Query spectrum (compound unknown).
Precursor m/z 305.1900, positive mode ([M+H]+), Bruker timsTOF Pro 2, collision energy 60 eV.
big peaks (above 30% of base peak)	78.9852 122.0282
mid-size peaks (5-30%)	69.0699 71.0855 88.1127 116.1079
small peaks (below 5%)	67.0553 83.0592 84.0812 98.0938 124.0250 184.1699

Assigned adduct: [M+H]+. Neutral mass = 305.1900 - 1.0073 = 304.1827 Da.
14 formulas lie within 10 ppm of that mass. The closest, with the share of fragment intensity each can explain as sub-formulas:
C14H26ClFN4 -0.9 ppm, 28%
C12H22F2N6O +1.3 ppm, 67%
C14H28N2O3S +2.2 ppm, 96%
C15H21FN6 +5.1 ppm, 67%
For C14H28N2O3S, m/z 78.9852 corresponds to CH3O2S+; C15H21FN6 offers no such fragment.
The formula C14H28N2O3S best accounts for the observed fragments, at +2.2 ppm and RDBE 2.
Consistent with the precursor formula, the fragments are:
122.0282 C3H8NO2S+, loss of C11H21NO
116.1079 C6H14NO+, loss of C8H15NO2S
88.1127 C5H14N+, loss of C9H15NO3S
78.9852 CH3O2S+, loss of C13H26N2O
71.0855 C5H11+, loss of C9H18N2O3S
69.0699 C5H9+, loss of C9H20N2O3S
67.0553 C5H7+, loss of C9H22N2O3S
Correct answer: CC(C)CCN(C(=O)CN(C)S(C)(=O)=O)C1CCCC1 with formula C14H28N2O3S
